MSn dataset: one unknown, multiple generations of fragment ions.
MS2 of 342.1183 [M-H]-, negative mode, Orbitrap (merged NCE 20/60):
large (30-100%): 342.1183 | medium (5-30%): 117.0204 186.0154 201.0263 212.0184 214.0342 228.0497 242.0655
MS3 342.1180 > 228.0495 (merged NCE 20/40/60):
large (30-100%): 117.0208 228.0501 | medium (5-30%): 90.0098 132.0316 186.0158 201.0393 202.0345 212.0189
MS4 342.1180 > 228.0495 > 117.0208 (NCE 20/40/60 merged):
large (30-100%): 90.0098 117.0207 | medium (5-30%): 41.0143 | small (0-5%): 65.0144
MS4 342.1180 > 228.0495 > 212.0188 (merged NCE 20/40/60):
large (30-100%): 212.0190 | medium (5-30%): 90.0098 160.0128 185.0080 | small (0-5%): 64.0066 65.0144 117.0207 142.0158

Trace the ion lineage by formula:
C14H15F3N5O2- -(C6H10O2)-> C8H5F3N5- -(C3H4F3N)-> C5HN4-
C14H15F3N5O2- -(C6H10O2)-> C8H5F3N5- -(CH4)-> C7HF3N5-
formula: C14H16F3N5O2
smiles: FC(F)(F)c1nc(N2CCOC3(CCCOC3)C2)c2[nH]cnc2n1
